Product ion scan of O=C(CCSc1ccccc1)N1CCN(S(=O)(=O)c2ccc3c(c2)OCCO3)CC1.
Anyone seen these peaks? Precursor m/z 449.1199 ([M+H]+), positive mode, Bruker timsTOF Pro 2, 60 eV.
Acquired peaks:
# Low [<5%]
104.0632
# Mid [5-30%]
132.0577	151.0397	163.0510	199.0068
# High [>30%]
85.0774	107.0137	109.0116	123.0270	135.0271	135.0447	137.0429
